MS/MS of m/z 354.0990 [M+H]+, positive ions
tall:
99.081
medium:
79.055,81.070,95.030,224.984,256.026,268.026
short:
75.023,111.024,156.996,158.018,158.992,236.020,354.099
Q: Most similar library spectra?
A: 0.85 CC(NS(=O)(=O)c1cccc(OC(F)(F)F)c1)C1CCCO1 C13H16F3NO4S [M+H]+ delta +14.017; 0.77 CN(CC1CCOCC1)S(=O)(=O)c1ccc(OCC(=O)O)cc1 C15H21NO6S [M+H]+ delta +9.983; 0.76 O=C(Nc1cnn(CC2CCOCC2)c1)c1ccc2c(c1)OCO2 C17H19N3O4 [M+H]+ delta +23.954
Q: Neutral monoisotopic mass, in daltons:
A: 353.0909
Q: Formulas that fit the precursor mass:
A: C14H18F3NO4S (+2.4 ppm), C15H11F4N5O (+5.0 ppm), C13H16FN7S2 (+7.0 ppm), C11H22F3NO4S2 (-7.1 ppm), C12H24Cl2F2NO2P (+7.8 ppm); 98 CHNOPSFCl formulas within 10 ppm
Q: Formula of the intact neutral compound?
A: C14H18F3NO4S
Q: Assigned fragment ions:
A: 268.026 C9H9F3NO3S+; 256.026 C8H9F3NO3S+; 224.984 C7H4F3O3S+; 99.081 C6H11O+; 81.070 C6H9+
Q: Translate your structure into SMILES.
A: CN(CC1CCOCC1)S(=O)(=O)c1ccccc1OC(F)(F)F
Q: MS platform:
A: Bruker timsTOF Pro 2
Q: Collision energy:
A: stepped 20/40/60 eV
Q: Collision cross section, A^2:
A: 165.8
